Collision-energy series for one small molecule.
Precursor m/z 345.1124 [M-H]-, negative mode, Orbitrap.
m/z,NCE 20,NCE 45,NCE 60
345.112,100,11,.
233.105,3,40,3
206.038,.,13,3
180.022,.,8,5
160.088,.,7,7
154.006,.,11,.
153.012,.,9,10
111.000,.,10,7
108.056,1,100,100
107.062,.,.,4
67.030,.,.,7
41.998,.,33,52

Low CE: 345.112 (C17H18ClN4O2-) most intense. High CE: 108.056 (C5H6N3-) most intense.
fragments	233.105 C11H13N4O2-; 206.038 C11H9ClNO-; 154.006 C7H5ClNO-; 153.012 C8H6ClO-; 111.000 C6H4Cl-; 108.056 C5H6N3-; 41.998 CNO-
formula	C17H19ClN4O2
smiles	Cc1nccc(NC2COCCC2NC(=O)c2ccc(Cl)cc2)n1
